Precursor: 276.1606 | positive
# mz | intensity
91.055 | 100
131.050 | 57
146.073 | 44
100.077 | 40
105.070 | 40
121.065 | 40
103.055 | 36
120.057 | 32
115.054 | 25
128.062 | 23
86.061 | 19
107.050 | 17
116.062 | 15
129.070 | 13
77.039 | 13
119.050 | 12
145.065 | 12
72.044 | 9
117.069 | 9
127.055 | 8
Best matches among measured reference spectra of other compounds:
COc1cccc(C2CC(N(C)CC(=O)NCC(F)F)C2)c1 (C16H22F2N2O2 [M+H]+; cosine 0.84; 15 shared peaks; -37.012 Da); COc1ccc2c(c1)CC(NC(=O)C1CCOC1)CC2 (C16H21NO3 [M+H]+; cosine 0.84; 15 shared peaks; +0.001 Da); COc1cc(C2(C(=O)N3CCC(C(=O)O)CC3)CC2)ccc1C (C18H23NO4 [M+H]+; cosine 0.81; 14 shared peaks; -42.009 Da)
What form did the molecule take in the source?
[M+H]+
Neutral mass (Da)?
275.1521
Candidate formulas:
C16H21NO3 (+4.3 ppm), C14H18FN5 (-4.7 ppm), C13H25NO3S (-8.0 ppm); 11 CHNOPSFCl formulas within 10 ppm
Which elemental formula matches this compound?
C16H21NO3
Main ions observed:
146.073 C10H10O+; 131.050 C9H7O+; 121.065 C8H9O+; 120.057 C8H8O+; 105.070 C8H9+; 103.055 C8H7+; 100.077 C5H10NO+; 91.055 C7H7+
Calc. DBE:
7
SMILES:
O=C(COc1cccc2c1CCCC2)N1CCOCC1
Instrument:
Bruker timsTOF Pro 2
Energy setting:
60 eV
